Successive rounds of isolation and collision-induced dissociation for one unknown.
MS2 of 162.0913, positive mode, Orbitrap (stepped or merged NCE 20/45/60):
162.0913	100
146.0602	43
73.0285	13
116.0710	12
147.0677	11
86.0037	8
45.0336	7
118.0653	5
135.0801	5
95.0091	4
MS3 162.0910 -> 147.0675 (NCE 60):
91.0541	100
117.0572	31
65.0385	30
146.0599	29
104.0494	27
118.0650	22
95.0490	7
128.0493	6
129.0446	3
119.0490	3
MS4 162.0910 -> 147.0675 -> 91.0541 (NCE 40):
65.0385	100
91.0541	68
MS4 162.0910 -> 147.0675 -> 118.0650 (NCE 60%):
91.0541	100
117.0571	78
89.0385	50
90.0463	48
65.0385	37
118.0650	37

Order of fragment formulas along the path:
C10H12NO+ -(CH3)-> C9H9NO+ -(C2H2NO)-> C7H7+
C10H12NO+ -(CH3)-> C9H9NO+ -(CHO)-> C8H8N+
Fragmented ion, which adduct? [M+H-2H2O]+
Formula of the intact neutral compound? C10H15NO3
What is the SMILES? O=C(O)C1CC(=O)N(C2CCCC2)C1
